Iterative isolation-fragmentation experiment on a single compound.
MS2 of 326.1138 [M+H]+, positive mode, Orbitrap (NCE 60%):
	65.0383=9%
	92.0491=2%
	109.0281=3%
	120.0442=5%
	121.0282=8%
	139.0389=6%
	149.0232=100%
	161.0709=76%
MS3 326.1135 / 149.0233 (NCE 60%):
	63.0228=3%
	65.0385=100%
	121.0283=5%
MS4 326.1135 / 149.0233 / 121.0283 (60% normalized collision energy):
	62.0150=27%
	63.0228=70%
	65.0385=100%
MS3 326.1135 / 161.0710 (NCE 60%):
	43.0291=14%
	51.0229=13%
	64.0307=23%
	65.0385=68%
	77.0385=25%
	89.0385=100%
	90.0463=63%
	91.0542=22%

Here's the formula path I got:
C17H16N3O4+, minus C9H11N3O gives C8H5O3+, minus CO gives C7H5O2+
C17H16N3O4+, minus C8H7NO3 gives C9H9N2O+
Identify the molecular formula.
C17H15N3O4
Best-matching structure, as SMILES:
Cn1nc(CNC(=O)c2ccc3c(c2)OCO3)cc1-c1ccco1
